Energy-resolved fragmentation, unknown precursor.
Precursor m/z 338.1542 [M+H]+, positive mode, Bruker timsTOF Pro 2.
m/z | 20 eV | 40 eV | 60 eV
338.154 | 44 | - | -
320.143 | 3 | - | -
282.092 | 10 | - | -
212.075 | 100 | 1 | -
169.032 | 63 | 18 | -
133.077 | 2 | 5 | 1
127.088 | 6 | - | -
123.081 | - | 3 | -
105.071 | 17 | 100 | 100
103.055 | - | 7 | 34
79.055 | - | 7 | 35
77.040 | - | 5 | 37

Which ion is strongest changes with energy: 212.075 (C10H14NO2S+) at the low end, 105.071 (C8H9+) at the high end.
FORMULA: C16H23N3O3S
NAME: N-[1-(3-tert-butyl-1,2,4-oxadiazol-5-yl)ethyl]-3,4-dimethylbenzene-1-sulfonamide
SMILES: c1cc(C)c(C)cc1S(=O)(=O)NC(C)c1nc(C(C)(C)C)no1
